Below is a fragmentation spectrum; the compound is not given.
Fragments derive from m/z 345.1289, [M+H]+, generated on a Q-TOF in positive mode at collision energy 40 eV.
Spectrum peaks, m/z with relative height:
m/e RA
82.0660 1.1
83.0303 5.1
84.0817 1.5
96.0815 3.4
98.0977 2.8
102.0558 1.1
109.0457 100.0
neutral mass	344.1206
precursor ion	C15H22FN2O4S+
formula	C15H21FN2O4S
groups	amide, methoxy, sulfonamide, benzene ring, piperidine, aryl fluoride
name	1-(3-fluorophenyl)-N-[1-(2-methoxyacetyl)piperidin-4-yl]methanesulfonamide
smiles	COCC(=O)N1CCC(NS(=O)(=O)Cc2cccc(F)c2)CC1
